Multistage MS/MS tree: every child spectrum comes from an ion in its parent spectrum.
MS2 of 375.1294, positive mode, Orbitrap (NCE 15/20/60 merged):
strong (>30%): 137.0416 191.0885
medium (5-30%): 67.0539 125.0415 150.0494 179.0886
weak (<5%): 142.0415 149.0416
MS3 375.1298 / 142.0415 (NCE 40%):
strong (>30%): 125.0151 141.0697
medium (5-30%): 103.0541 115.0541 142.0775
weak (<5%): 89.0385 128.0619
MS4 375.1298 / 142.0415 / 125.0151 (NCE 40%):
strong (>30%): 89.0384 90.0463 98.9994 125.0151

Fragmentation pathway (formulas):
C20H24ClN2OS+, minus C13H15NOS gives C7H9ClN+, minus H3N gives C7H6Cl+
adduct: [M+H-H2O]+
formula: C20H25ClN2O2S
smiles: CC(O)c1ccc(C2(CNC(=O)NCc3ccc(Cl)cc3)CCCC2)s1
